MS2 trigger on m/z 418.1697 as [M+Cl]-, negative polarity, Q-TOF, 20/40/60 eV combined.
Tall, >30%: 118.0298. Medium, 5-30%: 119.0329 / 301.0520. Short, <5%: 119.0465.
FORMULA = C22H26FN3O2
PRECURSOR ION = C22H26ClFN3O2-
SMILES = CC(=O)NCC1CCCN(C(C(=O)Nc2ccc(F)cc2)c2ccccc2)C1
